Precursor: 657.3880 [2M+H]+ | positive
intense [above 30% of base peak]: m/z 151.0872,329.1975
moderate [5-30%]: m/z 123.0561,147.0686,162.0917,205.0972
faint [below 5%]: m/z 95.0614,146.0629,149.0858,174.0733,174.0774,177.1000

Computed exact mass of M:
328.1899
Predicted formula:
C18H24N4O2
What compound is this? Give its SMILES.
CCn1nc(C)c(C(=O)N2CCC(c3cccnc3OC)C2)c1C
Instrument:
Bruker timsTOF Pro 2
Energy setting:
60 eV
CCS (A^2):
261.6
